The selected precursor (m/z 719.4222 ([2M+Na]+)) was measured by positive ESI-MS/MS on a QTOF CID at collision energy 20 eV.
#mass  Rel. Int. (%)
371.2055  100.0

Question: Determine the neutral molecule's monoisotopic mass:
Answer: 348.2161
Question: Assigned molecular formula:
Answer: C18H28N4O3
